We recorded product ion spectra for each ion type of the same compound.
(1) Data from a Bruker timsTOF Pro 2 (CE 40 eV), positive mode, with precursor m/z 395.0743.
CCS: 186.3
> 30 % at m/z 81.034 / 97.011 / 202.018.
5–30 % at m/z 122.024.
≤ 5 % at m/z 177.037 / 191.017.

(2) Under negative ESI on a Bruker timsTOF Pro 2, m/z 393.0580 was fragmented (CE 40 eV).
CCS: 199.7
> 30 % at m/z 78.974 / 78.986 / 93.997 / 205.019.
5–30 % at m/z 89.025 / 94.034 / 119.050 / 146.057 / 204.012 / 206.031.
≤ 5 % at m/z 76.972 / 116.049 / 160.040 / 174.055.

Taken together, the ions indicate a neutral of 394.0670 from 395.0743 as [M+H]+, 394.0653 from 393.0580 as [M-H]-.
- Best-fit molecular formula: C17H18N2O5S2
- Major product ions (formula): from the [M+H]+ precursor, 202.018 C7H8NO4S+, 122.024 C6H4NO2+, 97.011 C5H5S+, 81.034 C5H5O+
- Output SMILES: CS(=O)(=O)NCc1ccc(C(=O)N(Cc2ccco2)Cc2cccs2)o1
- Identify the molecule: N-[(furan-2-yl)methyl]-5-(methanesulfonamidomethyl)-N-[(thiophen-2-yl)methyl]furan-2-carboxamide
